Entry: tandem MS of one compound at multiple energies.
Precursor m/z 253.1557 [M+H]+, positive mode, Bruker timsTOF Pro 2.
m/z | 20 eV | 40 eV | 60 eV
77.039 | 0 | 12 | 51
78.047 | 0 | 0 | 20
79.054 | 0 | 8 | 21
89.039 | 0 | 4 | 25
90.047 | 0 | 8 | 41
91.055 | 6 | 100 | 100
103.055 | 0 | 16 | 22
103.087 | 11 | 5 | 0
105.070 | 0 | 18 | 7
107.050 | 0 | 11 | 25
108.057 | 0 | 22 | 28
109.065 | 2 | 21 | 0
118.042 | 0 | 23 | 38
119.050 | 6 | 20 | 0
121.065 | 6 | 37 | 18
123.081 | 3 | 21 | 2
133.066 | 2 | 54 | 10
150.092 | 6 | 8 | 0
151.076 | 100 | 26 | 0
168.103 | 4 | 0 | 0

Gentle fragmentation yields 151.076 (C9H11O2+) as the main ion, while stronger fragmentation makes 91.055 (C7H7+) the main ion.
Question: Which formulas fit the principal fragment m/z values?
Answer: 151.076 C9H11O2+; 133.066 C9H9O+; 123.081 C8H11O+; 121.065 C8H9O+; 119.050 C8H7O+; 118.042 C8H6O+; 109.065 C7H9O+; 108.057 C7H8O+
Question: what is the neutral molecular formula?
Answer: C13H20N2O3
Question: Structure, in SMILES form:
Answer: COc1cccc(C(CO)NC(=O)NC(C)C)c1
